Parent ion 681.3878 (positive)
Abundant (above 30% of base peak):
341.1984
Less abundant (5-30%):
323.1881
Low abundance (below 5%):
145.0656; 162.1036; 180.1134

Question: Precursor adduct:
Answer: [2M+H]+
Question: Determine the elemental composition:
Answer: C19H24N4O2
Question: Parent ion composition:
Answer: C38H49N8O4+
Question: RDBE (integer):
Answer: 10
Question: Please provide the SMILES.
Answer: c1cc(C(=O)NCC2CC(c3nncn3C)CC2O)cc(C2CC2)c1
Question: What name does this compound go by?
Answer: 3-cyclopropyl-N-{[(1R,2R,4S)-2-hydroxy-4-(4-methyl-4H-1,2,4-triazol-3-yl)cyclopentyl]methyl}benzamide
Question: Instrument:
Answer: Bruker timsTOF Pro 2
Question: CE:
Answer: 40 eV
Question: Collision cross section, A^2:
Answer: 253.7
